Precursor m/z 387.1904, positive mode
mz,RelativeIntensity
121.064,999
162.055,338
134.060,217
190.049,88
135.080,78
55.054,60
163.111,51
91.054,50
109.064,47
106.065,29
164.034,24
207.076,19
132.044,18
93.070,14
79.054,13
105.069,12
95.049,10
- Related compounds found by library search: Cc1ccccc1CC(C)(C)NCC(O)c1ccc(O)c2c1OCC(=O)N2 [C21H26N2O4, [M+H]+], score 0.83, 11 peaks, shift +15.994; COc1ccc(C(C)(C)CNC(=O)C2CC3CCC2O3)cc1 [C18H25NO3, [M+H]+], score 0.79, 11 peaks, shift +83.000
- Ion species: [M+H]+
- Candidate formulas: C14H31FN4O3S2 (+2.5 ppm), C21H26N2O5 (-2.7 ppm), C17H22F4N6 (-2.8 ppm), C24H28ClFO (+4.8 ppm); 43 CHNOPSFCl formulas within 5 ppm
- Neutral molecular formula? C21H26N2O5
- Ion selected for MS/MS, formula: C21H27N2O5+
- Substructure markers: 121.064 = methoxybenzyl; 91.054 = benzyl/tropylium
- Calculate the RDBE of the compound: 10
- What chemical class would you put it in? Benzoxazines / Benzoxazinones
- 2D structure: COc1ccc(CC(C)(C)NCC(O)c2cc(O)cc3c2OCC(=O)N3)cc1
- Name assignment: Olodaterol
- Instrument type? Orbitrap ID-X
- Which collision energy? 60% (normalized)
